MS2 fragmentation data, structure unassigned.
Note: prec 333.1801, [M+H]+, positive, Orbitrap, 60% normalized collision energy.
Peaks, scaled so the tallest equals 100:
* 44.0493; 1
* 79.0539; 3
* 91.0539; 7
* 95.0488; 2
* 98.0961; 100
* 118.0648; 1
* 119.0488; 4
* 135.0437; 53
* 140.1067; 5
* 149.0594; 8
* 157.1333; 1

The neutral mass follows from [M+H]+ as 333.1801 - 1.0073 = 332.1728 Da.
Got 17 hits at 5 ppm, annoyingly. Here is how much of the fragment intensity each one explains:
C12H25N6O3P +0.7 ppm, 100%
C16H26F2N2OS -1.7 ppm, 67%
C11H21FN8O3 +2.3 ppm, 100%
C18H24N2O4 -2.4 ppm, 100%
C11H24N8O2S -4.4 ppm, 100%
Parsimony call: C18H24N2O4 (-2.4 ppm, RDBE 8) beats C12H25N6O3P, which covers the fragments equally but needs more heteroatom kinds.
Fragment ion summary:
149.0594 C9H9O2+, loss of C9H16N2O2
140.1067 C8H14NO+, loss of C10H11NO3
135.0437 C8H7O2+, loss of C10H18N2O2
119.0488 C8H7O+, loss of C10H18N2O3
98.0961 C6H12N+, loss of C12H13NO4
91.0539 C7H7+, loss of C11H18N2O4; benzyl/tropylium
79.0539 C6H7+, loss of C12H18N2O4
Putative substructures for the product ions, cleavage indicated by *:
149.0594 *CCc1cccc2c1OCO2
140.1067 *CC1CCN(C(C)=O)CC1
135.0437 *Cc1cccc2c1OCO2
98.0961 *CC1CCN(*)CC1
Everything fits CC(=O)N1CCC(CNC(=O)CCc2cccc3c2OCO3)CC1, a C18H24N2O4 molecule.
